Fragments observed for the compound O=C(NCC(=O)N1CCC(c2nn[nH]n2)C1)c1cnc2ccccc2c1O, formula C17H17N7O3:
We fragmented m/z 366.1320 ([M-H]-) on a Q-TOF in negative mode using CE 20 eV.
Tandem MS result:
m/z=183.0568 h=0.14
m/z=195.1000 h=0.04
m/z=221.0792 h=0.04
m/z=227.0463 h=0.09
m/z=310.1197 h=0.43
m/z=323.1158 h=0.26
m/z=338.1258 h=0.04
m/z=366.1323 h=1.00
Collision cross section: 180.5
